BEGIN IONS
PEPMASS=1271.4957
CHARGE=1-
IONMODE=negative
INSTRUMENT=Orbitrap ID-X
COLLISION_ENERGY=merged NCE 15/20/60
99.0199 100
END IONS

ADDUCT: [M+HCOO]-
FORMULA: C52H74N16O15S2
FRAGMENTS: 99.0199 C3H3N2O2-
RDBE: 24
CLASS: Polypeptides
NAME: Terlipressin
SMILES: NCCCCC(NC(=O)C1CCCN1C(=O)C1CSSCC(NC(=O)CNC(=O)CNC(=O)CN)C(=O)NC(Cc2ccc(O)cc2)C(=O)NC(Cc2ccccc2)C(=O)NC(CCC(N)=O)C(=O)NC(CC(N)=O)C(=O)N1)C(=O)NCC(N)=O
